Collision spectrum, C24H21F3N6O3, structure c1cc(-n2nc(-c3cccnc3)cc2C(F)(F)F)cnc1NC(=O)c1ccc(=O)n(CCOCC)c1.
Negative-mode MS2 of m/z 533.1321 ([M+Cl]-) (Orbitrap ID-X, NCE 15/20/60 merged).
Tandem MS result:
m_z <- c(94.029, 120.045, 133.015, 150.042, 212.043, 266.088, 330.059, 382.089, 497.153)
I <- c(4, 3, 3, 13, 26, 18, 4, 2, 100)
assignment <- c("C5H4NO-", "C7H6NO-", NA, NA, "C9H5F3N3-", NA, NA, NA, "C24H20F3N6O3-")
